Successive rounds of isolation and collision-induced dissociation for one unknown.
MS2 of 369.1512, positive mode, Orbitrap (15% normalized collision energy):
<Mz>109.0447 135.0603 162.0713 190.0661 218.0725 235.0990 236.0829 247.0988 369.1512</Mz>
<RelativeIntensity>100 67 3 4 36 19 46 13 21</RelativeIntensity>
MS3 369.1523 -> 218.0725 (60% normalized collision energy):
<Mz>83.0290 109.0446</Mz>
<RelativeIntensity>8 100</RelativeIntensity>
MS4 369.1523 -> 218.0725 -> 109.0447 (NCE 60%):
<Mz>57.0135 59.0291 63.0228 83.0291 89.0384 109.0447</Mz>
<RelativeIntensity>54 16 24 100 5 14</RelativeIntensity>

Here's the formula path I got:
C20H19F2N4O+ -(C9H10FN)-> C11H9FN3O+ -(C4H3N3O)-> C7H6F+
Ion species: [M+H]+
Formula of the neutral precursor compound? C20H18F2N4O
Predicted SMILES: Cc1c(C(=O)NC2CC2c2cccc(F)c2)nnn1Cc1ccc(F)cc1
